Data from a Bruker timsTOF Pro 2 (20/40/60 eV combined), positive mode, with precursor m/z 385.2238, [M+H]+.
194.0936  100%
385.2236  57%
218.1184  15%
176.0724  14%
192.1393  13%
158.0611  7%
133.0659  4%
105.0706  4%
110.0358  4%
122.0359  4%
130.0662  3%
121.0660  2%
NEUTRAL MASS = 384.2161
CANDIDATE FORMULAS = C20H36Cl2F2 (+0.8 ppm), C21H28N4O3 (+1.0 ppm), C16H31F3N4OS (-1.4 ppm), C19H35F3S2 (+8.6 ppm); 57 CHNOPSFCl formulas within 10 ppm
FORMULA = C21H28N4O3
SMILES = c12cc(OCCC)ccc1CN(C(=O)Nc1ccnn1CC1CCOC1)CC2
